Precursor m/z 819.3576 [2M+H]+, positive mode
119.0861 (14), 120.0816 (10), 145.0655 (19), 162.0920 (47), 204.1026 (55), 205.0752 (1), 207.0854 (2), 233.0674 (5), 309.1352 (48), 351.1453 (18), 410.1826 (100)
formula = C21H23N5O4
fragments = 410.1826 C21H24N5O4+, 351.1453 C19H19N4O3+, 309.1352 C17H17N4O2+, 204.1026 C12H14NO2+, 162.0920 C10H12NO+, 145.0655 C10H9O+, 120.0816 C8H10N+, 119.0861 C9H11+
smiles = c1cc(C(CC(=O)Nc2cnc3c(c2)c(=O)n(C)c(=O)n3C)NC(C)=O)ccc1C
instrument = Bruker timsTOF Pro 2
collision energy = 20/40/60 eV combined
ccs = 282.2
